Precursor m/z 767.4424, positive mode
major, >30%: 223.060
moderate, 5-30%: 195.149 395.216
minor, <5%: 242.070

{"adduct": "[2M+Na]+", "formula": "C19H28N6O2", "smiles": "Cc1ccnc(-n2nccc2NC(=O)N(C)CCN2CC(C)OC(C)C2)c1", "name": "1-{2-[(2R,6S)-2,6-dimethylmorpholin-4-yl]ethyl}-1-methyl-3-[1-(4-methylpyridin-2-yl)-1H-pyrazol-5-yl]urea", "instrument": "Bruker timsTOF Pro 2", "collision_energy": "40 eV", "ccs": "271.2"}
